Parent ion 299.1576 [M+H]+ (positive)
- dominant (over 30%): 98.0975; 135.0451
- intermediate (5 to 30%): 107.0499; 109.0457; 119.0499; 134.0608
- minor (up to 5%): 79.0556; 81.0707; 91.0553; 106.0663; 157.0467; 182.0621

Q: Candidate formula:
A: C15H20F2N2O2
Q: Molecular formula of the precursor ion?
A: C15H21F2N2O2+
Q: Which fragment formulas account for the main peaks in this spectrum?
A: 157.0467 C8H7F2O+; 135.0451 C8H7O2+; 98.0975 C6H12N+
Q: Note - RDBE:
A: 6
Q: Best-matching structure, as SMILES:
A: CC1(NC(=O)Cc2ccccc2OC(F)F)CCNCC1
Q: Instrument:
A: Bruker timsTOF Pro 2
Q: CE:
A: 40 eV
Q: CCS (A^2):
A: 164.6
